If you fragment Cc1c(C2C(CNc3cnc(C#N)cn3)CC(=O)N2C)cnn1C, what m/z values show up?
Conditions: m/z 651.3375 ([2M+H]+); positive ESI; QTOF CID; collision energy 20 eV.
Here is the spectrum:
326.172:100[C16H20N7O+] 230.105:23[C11H12N5O+] 206.128:17[C11H16N3O+] 194.130:4[C10H16N3O+]
